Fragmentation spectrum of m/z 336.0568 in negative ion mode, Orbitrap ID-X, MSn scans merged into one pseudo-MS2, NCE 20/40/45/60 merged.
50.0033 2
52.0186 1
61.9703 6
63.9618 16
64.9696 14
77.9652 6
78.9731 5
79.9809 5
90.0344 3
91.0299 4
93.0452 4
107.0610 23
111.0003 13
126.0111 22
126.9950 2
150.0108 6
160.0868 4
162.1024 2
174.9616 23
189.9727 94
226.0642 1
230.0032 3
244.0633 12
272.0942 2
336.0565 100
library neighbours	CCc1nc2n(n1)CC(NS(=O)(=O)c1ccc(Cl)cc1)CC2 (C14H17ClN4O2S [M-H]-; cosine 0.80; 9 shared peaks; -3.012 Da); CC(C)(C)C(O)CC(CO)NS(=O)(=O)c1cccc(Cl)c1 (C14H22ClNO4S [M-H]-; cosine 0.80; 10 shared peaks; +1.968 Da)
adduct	[M-H]-
neutral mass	337.0652
candidate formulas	C10H10F3N5O5 (+2.0 ppm), C15H16ClN3O2S (-3.3 ppm), C10H18F3NO4S2 (+3.4 ppm), C9H15ClF3N3O5 (-3.4 ppm), C11H12ClN9S (+4.7 ppm); 44 CHNOPSFCl formulas within 5 ppm
formula	C15H16ClN3O2S
fragments	189.9727 C6H5ClNO2S-; 174.9616 C6H4ClO2S-; 107.0610 C6H7N2-
smiles	O=S(=O)(NC1CCN(c2ccccn2)C1)c1cccc(Cl)c1
